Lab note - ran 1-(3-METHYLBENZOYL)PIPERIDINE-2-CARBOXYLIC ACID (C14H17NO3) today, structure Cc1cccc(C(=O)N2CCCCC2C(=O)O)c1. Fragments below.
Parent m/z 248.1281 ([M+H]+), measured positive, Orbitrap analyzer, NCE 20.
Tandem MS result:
248.1275 : 4% = C14H18NO3+
202.1221 : 6% = C13H16NO+
119.0486 : 100% = C8H7O+
84.0803 : 16% = C5H10N+
